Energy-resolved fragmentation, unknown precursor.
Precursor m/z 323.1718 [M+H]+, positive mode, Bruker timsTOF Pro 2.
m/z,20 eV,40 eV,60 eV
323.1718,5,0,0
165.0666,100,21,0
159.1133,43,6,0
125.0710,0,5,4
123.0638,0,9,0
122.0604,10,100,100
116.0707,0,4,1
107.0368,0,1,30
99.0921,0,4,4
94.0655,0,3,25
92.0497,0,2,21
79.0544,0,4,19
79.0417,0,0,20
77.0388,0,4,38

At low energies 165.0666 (C8H9N2O2+) dominates the spectrum; 122.0604 (C7H8NO+) does so at high energies.
formula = C15H22N4O4
smiles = COCC(=O)N1CCN(C(=O)NCc2cccc(OC)n2)CC1
name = 4-(2-methoxyacetyl)-N-[(6-methoxypyridin-2-yl)methyl]piperazine-1-carboxamide
